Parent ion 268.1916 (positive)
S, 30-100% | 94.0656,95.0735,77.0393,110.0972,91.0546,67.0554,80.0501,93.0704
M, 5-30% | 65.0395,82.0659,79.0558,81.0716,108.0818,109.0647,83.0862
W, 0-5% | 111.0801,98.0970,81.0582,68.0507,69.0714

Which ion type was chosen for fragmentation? [M+H]+
Formulas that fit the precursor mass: C8H25N7OS (+0.7 ppm), C15H25NO3 (+3.3 ppm), C13H27F2NS (+4.1 ppm); 8 CHNOPSFCl formulas within 10 ppm
Identify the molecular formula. C15H25NO3
What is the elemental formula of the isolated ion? C15H26NO3+
What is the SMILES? CCOC1CC(CO)(NC(=O)C2CC=CC2)C1(C)C
Instrument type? Bruker timsTOF Pro 2
Energy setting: 60 eV
